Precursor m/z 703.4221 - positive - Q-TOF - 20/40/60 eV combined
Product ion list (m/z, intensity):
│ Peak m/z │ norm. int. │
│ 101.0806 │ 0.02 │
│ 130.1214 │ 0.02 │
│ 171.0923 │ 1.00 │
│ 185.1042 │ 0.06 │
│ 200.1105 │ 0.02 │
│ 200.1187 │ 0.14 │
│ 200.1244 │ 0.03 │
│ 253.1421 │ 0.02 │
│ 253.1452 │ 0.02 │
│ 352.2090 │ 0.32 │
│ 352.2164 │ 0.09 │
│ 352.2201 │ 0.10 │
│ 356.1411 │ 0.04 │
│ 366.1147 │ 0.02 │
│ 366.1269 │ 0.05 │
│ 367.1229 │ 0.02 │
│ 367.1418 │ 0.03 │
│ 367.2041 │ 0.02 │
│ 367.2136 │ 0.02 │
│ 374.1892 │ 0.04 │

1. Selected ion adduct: [2M+H]+
2. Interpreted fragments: 352.2164 C20H26N5O+; 200.1187 C12H14N3+; 171.0923 C11H11N2+
3. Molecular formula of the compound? C20H25N5O
4. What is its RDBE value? 11
5. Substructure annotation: secondary amine; benzene ring; pyrazole
6. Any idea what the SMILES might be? Cc1nn(-c2ccccc2)cc1CNCC1CCOC1c1cnn(C)c1
